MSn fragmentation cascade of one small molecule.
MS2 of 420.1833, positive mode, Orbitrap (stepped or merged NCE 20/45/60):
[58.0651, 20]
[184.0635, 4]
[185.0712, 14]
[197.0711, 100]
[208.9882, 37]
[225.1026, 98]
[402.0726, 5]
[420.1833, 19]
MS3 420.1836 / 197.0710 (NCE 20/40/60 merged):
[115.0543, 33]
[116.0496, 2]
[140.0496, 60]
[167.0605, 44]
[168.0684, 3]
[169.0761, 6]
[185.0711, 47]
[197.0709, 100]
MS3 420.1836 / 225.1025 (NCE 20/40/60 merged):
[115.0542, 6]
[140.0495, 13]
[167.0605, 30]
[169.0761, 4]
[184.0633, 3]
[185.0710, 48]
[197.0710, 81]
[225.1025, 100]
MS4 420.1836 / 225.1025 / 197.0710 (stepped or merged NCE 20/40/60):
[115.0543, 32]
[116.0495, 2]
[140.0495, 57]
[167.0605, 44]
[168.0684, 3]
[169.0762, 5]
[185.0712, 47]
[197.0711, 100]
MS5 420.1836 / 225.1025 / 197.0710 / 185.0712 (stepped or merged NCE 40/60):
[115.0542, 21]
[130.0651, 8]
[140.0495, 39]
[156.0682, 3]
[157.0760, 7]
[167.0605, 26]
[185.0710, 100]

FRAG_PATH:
C25H27ClN3O+, minus C13H18ClN gives C12H9N2O+
C25H27ClN3O+, minus C11H14ClN gives C14H13N2O+, minus C2H4 gives C12H9N2O+, minus C gives C11H9N2O+
What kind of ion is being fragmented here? [M+H]+
Which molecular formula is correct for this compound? C25H26ClN3O
Give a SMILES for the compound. O=c1c2cccn2c2ccccc2n1CCCN1CCC(c2ccc(Cl)cc2)CC1
